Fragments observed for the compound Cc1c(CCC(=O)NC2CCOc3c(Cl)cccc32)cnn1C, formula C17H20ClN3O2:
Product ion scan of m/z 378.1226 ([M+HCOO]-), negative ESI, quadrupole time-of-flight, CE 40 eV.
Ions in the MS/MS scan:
tall [over 30%]: m/z 154.0068 [C7H5ClNO-]	304.0856 [C15H15ClN3O2-]
medium [5 to 30%]: m/z 182.0356	95.0612 [C5H7N2-]
short [up to 5%]: m/z 126.9983
Collision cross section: 187.6
